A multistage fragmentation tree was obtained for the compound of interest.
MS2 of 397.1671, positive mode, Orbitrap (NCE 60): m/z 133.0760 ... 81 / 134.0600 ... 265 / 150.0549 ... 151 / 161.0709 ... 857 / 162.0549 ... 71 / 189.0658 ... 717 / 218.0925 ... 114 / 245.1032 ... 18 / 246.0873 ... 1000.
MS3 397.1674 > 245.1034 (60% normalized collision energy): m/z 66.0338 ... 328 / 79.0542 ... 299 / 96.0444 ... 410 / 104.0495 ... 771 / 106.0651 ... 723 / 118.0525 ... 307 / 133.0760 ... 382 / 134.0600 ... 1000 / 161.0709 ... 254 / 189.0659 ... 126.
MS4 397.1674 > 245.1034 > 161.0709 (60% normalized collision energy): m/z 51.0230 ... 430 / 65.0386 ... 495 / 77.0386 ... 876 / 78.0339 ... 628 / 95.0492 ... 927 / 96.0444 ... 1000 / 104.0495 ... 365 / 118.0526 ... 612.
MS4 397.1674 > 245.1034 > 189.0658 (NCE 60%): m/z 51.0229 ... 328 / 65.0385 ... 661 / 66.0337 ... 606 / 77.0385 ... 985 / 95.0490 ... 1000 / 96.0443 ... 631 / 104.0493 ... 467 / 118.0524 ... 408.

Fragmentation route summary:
C21H22FN4O3+ -(C9H9FO)-> C12H13N4O2+ -(C2H4N2)-> C10H9N2O2+
ADDUCT: [M+H]+
FORMULA: C21H21FN4O3
SMILES: O=c1n(C)c(=O)c2c(CC)c(C(=O)N3CCC3c3cccc(F)c3)cnc2n1C
